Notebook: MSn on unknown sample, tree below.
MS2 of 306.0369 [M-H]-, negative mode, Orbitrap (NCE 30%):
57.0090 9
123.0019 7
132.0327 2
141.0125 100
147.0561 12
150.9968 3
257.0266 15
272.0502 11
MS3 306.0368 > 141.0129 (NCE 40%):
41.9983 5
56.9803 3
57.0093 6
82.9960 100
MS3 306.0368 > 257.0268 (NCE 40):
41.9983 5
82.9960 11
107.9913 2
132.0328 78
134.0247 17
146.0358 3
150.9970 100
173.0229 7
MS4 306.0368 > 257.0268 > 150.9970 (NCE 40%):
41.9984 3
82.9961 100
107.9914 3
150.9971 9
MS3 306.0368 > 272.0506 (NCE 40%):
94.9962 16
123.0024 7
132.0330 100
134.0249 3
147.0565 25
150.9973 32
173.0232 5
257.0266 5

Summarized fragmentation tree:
C13H12N3O2S2- -(C8H7NOS)-> C5H5N2OS-
C13H12N3O2S2- -(H2S)-> C13H10N3O2S-
{"formula": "C13H13N3O2S2", "smiles": "COc1ccc(NC(=S)NNC(=O)c2cccs2)cc1"}
